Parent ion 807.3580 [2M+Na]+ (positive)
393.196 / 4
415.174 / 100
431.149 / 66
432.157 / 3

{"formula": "C22H24N4O3", "fragments": "415.174 C22H24N4NaO3+", "rdbe": "13", "smiles": "c1ccccc1CC(=O)N1CCCC1C(=O)Nc1cccc(N2CCNC2=O)c1", "instrument": "Bruker timsTOF Pro 2", "collision_energy": "20/40/60 eV combined", "ccs": "261.0"}
